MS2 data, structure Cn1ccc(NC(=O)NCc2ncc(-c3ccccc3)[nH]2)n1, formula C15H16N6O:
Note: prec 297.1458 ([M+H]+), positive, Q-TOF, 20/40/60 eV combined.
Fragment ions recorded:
major [> 30 %]:
124.051, 157.076
moderate [5–30 %]:
96.056, 98.071, 103.054, 141.077, 174.103, 200.083, 297.147
minor [≤ 5 %]:
77.038, 104.049, 117.058, 130.066, 145.077
Ion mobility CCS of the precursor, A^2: 175.5
